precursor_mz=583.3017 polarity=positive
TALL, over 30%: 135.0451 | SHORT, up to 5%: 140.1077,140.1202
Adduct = [2M+H]+
Formula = C16H21NO4
Smiles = COc1ccccc1C(=O)N1CCCCC1CCC(=O)O
Instrument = Bruker timsTOF Pro 2
Collision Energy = 60 eV
Ccs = 224.9
